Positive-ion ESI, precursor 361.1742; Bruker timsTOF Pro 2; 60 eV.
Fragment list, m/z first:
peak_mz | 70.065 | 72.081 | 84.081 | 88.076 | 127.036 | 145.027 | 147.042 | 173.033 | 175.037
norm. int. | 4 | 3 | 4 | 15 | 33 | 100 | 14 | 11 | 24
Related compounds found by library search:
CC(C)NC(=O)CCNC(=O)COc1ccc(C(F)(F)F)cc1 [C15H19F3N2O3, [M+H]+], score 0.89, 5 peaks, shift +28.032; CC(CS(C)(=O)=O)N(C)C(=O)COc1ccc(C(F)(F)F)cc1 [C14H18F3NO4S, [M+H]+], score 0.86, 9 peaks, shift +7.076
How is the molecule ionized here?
[M+H]+
Which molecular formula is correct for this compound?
C17H23F3N2O3
Deduce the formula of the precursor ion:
C17H24F3N2O3+
Molecular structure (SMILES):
O1CCN(C(C)(C)CNC(=O)COc2cccc(C(F)(F)F)c2)CC1
